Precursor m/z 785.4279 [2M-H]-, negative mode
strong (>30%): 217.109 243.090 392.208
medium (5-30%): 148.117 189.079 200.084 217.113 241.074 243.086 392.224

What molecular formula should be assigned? C22H27N5O2
For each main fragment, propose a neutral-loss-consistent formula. 392.208 C22H26N5O2-, 243.090 C12H11N4O2-, 241.074 C12H9N4O2-, 217.109 C11H13N4O-, 200.084 C11H10N3O-
Which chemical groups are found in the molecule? amide; benzene ring; pyrazole; pyrimidine
Best-matching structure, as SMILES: CCc1cccc(CC)c1NC(=O)CCc1c(C)nc2c(C(N)=O)cnn2c1C
Which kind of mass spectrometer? Bruker timsTOF Pro 2
Energy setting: 60 eV
CCS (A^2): 280.2
